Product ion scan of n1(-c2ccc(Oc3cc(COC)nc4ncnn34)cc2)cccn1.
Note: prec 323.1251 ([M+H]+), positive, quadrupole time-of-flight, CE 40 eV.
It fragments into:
#M/Z, norm. int., assignment
116.0502, 0.30, 
142.0534, 0.12, C9H6N2+
143.0613, 0.22, C9H7N2+
144.0687, 0.12, C9H8N2+
149.0467, 0.22, C6H5N4O+
159.0562, 0.11, C9H7N2O+
164.0701, 0.12, 
170.0724, 0.13, 
181.0728, 0.27, C7H9N4O2+
210.0780, 0.17, 
236.0938, 0.10, 
237.0885, 0.11, 
263.1046, 0.17, C14H11N6+
279.1001, 0.13, C14H11N6O+
292.1077, 1.00, C15H12N6O+
323.1255, 0.64, C16H15N6O2+
